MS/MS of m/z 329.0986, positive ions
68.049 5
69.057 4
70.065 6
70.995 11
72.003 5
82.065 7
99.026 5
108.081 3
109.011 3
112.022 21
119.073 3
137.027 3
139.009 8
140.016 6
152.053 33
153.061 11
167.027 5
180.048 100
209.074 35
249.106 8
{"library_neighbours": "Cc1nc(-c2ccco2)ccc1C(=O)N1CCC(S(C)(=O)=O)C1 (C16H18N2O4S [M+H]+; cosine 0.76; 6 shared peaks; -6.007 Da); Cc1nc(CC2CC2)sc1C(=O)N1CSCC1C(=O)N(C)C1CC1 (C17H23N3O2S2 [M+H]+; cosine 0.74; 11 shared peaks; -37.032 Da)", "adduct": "[M+H]+", "neutral_mass": "328.0915", "formula": "C14H20N2O3S2", "diagnostic_ions": "70.065 = pyrrolinium (proline/pyrrolidine immonium)", "smiles": "Cc1nc(CC2CC2)sc1C(=O)N1CCC(S(C)(=O)=O)C1", "instrument": "Orbitrap ID-X", "collision_energy": "NCE 60"}
